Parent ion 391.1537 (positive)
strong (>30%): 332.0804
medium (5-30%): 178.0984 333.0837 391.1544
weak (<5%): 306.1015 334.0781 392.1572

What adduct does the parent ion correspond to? [M+H]+. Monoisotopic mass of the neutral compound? 390.1459. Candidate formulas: C19H23ClN4O3 (+1.4 ppm), C18H31O3PS2 (+3.1 ppm), C13H24F2N2O9 (+3.7 ppm), C16H26F4O4S (-6.1 ppm), C13H22N6O8 (-8.9 ppm); 133 CHNOPSFCl formulas within 10 ppm. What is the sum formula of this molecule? C19H23ClN4O3. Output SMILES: CC(C)NC(=O)c1cnn2c1CC(CNC(=O)c1cc(Cl)ccc1O)CC2. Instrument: Bruker timsTOF Pro 2. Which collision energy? 20 eV. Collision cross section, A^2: 190.3.
